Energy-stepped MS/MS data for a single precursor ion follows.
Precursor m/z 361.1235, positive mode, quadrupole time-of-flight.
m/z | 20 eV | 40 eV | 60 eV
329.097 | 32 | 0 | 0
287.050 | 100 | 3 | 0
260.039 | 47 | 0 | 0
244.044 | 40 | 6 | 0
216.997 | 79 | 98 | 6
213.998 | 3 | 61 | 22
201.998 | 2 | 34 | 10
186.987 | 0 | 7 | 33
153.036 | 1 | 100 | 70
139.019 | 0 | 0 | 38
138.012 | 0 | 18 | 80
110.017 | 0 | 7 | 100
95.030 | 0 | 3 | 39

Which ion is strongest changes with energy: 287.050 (C11H12FN2O4S+) at the low end, 110.017 (C6H3FO+) at the high end.
Question: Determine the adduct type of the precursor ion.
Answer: [M+H]+
Question: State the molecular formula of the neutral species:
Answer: C15H21FN2O5S
Question: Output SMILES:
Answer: c1(C(=O)OC)c(F)cccc1S(=O)(=O)N(CC)CC(=O)NC(C)C
